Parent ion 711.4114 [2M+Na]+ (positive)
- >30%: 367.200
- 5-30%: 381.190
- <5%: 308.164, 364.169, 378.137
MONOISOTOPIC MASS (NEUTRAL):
344.2100
Neutral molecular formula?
C20H28N2O3
Elemental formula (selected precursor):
C40H56N4NaO6+
Give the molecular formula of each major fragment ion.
367.200 C20H28N2NaO3+
Annotation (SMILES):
C1CCC(O)(CC(N)=O)CN1C(=O)C1(c2ccccc2C)CCCC1
Name:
2-{3-hydroxy-1-[1-(2-methylphenyl)cyclopentanecarbonyl]piperidin-3-yl}acetamide
Instrument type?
Bruker timsTOF Pro 2
Collision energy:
20/40/60 eV combined
CCS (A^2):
261.2
